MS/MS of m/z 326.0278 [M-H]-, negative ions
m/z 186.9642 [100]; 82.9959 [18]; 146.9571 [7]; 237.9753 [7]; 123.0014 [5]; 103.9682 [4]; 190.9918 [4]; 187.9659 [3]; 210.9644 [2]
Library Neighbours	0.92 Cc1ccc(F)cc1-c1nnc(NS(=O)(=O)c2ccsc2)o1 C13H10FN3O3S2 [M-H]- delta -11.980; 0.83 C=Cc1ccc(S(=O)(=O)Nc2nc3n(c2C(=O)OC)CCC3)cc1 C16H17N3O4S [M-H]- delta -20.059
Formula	C12H13N3O4S2
Smiles	COC(=O)c1c(NS(=O)(=O)c2cccs2)nc2n1CCC2
Instrument	Bruker timsTOF Pro 2
Collision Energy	60 eV
Ccs	175.1
